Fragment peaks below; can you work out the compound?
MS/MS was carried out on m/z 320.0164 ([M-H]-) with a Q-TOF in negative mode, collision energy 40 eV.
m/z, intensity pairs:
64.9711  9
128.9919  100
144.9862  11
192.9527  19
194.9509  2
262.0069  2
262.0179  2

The [M-H]- assignment implies a neutral mass of 320.0164 + 1.0073 = 321.0237 Da.
Of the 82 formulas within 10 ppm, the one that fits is C12H13ClFNO4S (-0.3 ppm, RDBE 6).
Observed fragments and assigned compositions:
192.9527 C6H3ClFO2S-, loss of C6H9NO2
128.9919 C6H3ClF-, loss of C6H9NO4S
64.9711 HO2S-, loss of C12H11ClFNO2
Fragment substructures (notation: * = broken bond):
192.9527 *S(=O)(=O)c1cc(F)ccc1Cl
128.9919 *c1cc(F)ccc1Cl
Identified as O=C(O)CN(CC1CC1)S(=O)(=O)c1cc(F)ccc1Cl (molecular formula C12H13ClFNO4S).
